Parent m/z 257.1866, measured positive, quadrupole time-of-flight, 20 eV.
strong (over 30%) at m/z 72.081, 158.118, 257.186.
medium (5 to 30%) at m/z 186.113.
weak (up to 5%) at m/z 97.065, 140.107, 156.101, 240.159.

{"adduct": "[M+H]+", "neutral_mass": "256.1787", "precursor_ion": "C13H25N2O3+", "fragments": "186.113 C9H16NO3+, 158.118 C8H16NO2+, 72.081 C4H10N+", "formula": "C13H24N2O3", "rdbe": "3", "groups": "amide; primary amine; morpholine", "smiles": "CCCC(N)C(=O)N1CCOC2(CCOCC2)C1", "name": "2-amino-1-{1,9-dioxa-4-azaspiro[5.5]undecan-4-yl}pentan-1-one"}
